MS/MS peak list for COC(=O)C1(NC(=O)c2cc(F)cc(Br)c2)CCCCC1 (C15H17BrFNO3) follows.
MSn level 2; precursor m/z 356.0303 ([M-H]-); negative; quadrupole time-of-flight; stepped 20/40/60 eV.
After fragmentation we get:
78.920;93 Br-, 172.941;7 C6H3BrF-, 197.936;3 C7H2BrFN-, 232.113;3 C14H15FNO-, 296.010;17 C13H12BrFNO-, 324.005;20 C14H12BrFNO2-, 356.031;100 C15H16BrFNO3-
Ion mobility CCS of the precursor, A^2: 174.7
